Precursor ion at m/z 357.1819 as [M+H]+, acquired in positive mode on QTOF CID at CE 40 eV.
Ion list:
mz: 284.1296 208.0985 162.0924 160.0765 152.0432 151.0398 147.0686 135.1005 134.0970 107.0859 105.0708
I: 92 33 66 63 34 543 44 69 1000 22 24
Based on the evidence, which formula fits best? C20H24N2O4. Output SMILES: COc1cccc(C(=O)N(C)C)c1OCC(=O)Nc1ccc(C)cc1C.
